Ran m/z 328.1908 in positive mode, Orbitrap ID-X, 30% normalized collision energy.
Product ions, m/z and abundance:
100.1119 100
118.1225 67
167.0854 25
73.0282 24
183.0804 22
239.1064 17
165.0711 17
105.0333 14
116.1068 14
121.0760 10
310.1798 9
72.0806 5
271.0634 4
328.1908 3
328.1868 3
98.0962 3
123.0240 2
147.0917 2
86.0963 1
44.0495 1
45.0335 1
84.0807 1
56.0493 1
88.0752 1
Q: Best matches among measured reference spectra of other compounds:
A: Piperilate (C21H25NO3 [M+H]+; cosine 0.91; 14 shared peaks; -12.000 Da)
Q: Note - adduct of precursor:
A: [M+H]+
Q: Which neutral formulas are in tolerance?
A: C11H27FN5O3P (-0.1 ppm), C20H25NO3 (+0.2 ppm), C12H27ClFN5O2 (-0.6 ppm), C10H23F2N7O3 (+1.5 ppm), C14H31Cl2N3O (-2.7 ppm); 15 CHNOPSFCl formulas within 5 ppm
Q: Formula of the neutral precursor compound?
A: C20H25NO3
Q: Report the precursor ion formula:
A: C20H26NO3+
Q: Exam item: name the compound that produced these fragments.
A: Benactyzine
Q: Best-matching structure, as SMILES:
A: CCN(CC)CCOC(=O)C(O)(c1ccccc1)c1ccccc1
